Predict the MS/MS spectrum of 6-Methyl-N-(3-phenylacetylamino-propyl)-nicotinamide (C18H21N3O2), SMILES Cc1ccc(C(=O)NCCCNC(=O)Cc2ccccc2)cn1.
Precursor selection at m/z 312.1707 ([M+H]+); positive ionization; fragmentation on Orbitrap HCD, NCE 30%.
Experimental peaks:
177.102 100 C10H13N2O+
120.044 33 C7H6NO+
176.107 22 C11H14NO+
194.129 16 C10H16N3O+
175.123 13 C11H15N2+
312.170 11 C18H22N3O2+
